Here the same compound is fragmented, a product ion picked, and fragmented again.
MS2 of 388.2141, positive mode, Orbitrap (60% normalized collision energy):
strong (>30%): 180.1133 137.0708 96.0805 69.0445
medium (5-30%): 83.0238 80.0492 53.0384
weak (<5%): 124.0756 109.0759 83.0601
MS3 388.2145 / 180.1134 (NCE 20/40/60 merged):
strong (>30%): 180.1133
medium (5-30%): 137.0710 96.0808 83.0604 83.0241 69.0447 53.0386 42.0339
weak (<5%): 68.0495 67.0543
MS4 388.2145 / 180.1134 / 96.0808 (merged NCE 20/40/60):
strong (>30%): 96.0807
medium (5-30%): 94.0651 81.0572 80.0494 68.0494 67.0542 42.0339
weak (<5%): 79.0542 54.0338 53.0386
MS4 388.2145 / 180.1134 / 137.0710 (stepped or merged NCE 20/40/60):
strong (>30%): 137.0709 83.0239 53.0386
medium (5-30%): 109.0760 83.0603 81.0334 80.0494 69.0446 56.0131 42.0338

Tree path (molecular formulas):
C20H27FN5O2+, minus C11H13FN2O gives C9H14N3O+, minus C3H4N2O gives C6H10N+
C20H27FN5O2+, minus C11H13FN2O gives C9H14N3O+, minus C2H5N gives C7H9N2O+
{"adduct": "[M+H]+", "formula": "C20H26FN5O2", "smiles": "Cc1noc(C2CCN(CC(=O)N3CCN(c4ccccc4F)CC3)CC2)n1"}
